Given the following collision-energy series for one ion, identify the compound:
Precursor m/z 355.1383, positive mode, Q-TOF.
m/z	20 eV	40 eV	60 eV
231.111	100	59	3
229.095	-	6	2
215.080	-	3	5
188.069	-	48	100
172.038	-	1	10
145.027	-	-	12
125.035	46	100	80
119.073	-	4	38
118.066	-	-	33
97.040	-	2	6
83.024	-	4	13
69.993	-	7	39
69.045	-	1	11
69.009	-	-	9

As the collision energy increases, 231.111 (C11H14F3N2+) gives way to 188.069 (C9H9F3N+) as the dominant ion.
1. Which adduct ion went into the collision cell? [M+H]+
2. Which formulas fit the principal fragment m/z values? 231.111 C11H14F3N2+, 188.069 C9H9F3N+, 172.038 C8H5F3N+, 145.027 C7H4F3+, 125.035 C5H5N2O2+, 118.066 C8H8N+, 83.024 C3H3N2O+, 69.045 C3H5N2+
3. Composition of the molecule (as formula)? C16H17F3N4O2
4. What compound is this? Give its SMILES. Cc1cc(NC(=O)N2CCN(c3ccc(C(F)(F)F)cc3)CC2)no1
